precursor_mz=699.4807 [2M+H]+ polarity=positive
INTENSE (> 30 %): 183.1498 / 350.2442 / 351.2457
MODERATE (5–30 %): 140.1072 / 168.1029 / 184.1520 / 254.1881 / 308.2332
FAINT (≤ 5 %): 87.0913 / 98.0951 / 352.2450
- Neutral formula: C19H31N3O3
- For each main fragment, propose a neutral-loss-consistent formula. 350.2442 C19H32N3O3+; 308.2332 C17H30N3O2+; 254.1881 C13H24N3O2+; 183.1498 C10H19N2O+; 168.1029 C9H14NO2+; 140.1072 C8H14NO+
- Functional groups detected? amide; pyrrolidine
- Suggested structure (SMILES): CC(=O)NC(CC1CCC1)C(=O)NC1CCN(C(=O)CC2CCC2)C1
- Instrument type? Bruker timsTOF Pro 2
- CE: 40 eV
- CCS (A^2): 267.0
